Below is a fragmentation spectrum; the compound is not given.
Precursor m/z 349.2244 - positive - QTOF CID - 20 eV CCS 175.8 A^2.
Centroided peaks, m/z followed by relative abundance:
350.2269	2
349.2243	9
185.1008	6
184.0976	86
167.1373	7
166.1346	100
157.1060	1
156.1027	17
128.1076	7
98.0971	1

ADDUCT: [M+H]+
FORMULA: C18H28N4O3
SMILES: COC1CCCCN(CC(=O)N2CCC(c3cc(C)n[nH]3)CC2)C1=O
